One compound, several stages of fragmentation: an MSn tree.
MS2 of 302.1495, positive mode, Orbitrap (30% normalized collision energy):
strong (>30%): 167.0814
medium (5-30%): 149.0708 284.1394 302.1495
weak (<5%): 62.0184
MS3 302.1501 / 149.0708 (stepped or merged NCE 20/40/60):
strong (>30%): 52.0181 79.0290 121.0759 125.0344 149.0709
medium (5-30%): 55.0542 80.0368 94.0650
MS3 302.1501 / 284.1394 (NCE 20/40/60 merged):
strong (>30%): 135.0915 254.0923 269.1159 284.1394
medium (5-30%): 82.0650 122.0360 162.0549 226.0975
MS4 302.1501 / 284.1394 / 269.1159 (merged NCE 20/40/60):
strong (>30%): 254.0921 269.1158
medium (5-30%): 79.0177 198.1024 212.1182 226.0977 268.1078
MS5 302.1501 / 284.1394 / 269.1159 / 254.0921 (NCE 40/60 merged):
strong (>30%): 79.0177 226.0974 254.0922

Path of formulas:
C16H20N3O3+, minus C8H11NO2 gives C8H9N2O+
C16H20N3O3+, minus H2O gives C16H18N3O2+, minus CH3 gives C15H15N3O2+, minus CH3 gives C14H12N3O2+
1. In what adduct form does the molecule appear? [M+H]+
2. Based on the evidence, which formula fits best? C16H19N3O3
3. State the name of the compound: N-(2,4-DIMETHOXYPHENYL)-5H,6H,7H,8H-IMIDAZO[1,2-A]PYRIDINE-2-CARBOXAMIDE
4. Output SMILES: COc1ccc(NC(=O)c2cn3c(n2)CCCC3)c(OC)c1
